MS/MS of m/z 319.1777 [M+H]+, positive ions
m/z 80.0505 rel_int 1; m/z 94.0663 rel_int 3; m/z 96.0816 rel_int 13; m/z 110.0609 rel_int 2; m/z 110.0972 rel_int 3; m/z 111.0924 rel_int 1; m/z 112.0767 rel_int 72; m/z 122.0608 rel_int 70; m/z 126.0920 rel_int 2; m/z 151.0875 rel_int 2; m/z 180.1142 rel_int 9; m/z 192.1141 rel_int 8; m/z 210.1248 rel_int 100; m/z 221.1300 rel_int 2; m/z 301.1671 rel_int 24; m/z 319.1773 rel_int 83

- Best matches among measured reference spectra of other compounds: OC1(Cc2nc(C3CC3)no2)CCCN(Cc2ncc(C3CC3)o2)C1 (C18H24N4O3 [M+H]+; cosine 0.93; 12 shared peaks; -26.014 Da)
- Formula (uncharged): C16H22N4O3
- Key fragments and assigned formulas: 301.1671 C16H21N4O2+; 210.1248 C10H16N3O2+; 192.1141 C10H14N3O+; 180.1142 C9H14N3O+; 122.0608 C7H8NO+; 112.0767 C6H10NO+; 96.0816 C6H10N+
- Elucidated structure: Cc1noc(CC2(O)CCCN(Cc3ncc(C4CC4)o3)C2)n1
- MS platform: Bruker timsTOF Pro 2
- Which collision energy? 20/40/60 eV combined
